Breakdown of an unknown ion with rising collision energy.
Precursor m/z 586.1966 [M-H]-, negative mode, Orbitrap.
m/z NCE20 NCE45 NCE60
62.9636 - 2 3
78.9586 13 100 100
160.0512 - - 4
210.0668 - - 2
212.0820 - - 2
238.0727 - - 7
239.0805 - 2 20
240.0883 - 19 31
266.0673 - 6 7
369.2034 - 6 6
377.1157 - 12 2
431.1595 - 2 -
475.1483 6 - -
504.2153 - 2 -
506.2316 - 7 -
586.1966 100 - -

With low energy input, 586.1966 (C26H30FN7O6P-) is the prominent product ion; with high energy input, 78.9586 (O3P-) is.
FORMULA: C26H31FN7O6P
SMILES: CCN(CCCOc1ccc2c(Nc3cc(CC(=O)Nc4cccc(F)c4)[nH]n3)ncnc2c1)CCOP(=O)(O)O
NAME: Barasertib
